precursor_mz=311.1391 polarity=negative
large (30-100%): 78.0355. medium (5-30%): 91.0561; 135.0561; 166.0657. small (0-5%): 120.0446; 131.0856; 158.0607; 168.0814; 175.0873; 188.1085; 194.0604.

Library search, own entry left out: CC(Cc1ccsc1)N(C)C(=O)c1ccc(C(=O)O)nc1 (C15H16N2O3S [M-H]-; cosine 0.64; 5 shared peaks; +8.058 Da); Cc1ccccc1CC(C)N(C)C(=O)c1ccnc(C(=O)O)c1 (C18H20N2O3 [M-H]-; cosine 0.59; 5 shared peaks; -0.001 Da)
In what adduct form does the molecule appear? [M-H]-
Q: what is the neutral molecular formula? C18H20N2O3
Annotated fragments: 188.1085 C12H14NO-, 135.0561 C7H7N2O-, 91.0561 C7H7-, 78.0355 C5H4N-
Which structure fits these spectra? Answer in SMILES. CCC(Cc1ccccc1)N(C)C(=O)c1ccnc(C(=O)O)c1
Instrument: Bruker timsTOF Pro 2
Energy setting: 40 eV
Collision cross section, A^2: 178.7
